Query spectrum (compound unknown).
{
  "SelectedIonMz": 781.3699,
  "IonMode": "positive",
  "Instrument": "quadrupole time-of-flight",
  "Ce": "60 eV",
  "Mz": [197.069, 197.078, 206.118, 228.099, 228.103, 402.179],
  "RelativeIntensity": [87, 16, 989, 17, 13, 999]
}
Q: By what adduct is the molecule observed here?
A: [2M+Na]+
Q: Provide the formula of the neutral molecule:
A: C22H25N3O3
Q: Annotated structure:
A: COc1ccc2c(c1)OCCN(C(C)c1nnc(-c3ccc(C)c(C)c3)o1)C2
Q: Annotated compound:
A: 4-{1-[5-(3,4-dimethylphenyl)-1,3,4-oxadiazol-2-yl]ethyl}-8-methoxy-2,3,4,5-tetrahydro-1,4-benzoxazepine
